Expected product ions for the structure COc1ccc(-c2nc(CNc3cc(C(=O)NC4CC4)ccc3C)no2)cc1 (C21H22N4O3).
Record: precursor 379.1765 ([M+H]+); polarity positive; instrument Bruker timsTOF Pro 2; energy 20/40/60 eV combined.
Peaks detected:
strong (>30%): 322.1193 135.0447 203.1186
medium (5-30%): 119.0733 118.0657 146.0607 77.0396 175.1238
Collision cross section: 194.0
